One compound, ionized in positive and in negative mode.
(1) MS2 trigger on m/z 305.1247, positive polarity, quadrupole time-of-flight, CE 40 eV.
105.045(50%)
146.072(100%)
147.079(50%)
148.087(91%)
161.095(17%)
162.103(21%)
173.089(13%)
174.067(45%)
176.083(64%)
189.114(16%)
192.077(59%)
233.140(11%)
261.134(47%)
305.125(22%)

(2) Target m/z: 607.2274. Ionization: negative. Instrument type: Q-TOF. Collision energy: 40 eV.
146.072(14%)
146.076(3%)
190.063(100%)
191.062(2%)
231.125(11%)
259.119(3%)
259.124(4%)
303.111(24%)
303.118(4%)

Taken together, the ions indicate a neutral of 304.1174 from 305.1247 as [M+H]+, 304.1173 from 607.2274 as [2M-H]-.
- Neutral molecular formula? C14H16N4O4
- Peak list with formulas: from the [2M-H]- precursor, 231.125 C12H15N4O-; 146.072 C8H8N3-
- Deduced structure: Cc1cc(C(=O)N2CCOCC2C(=O)O)c2cnn(C)c2n1
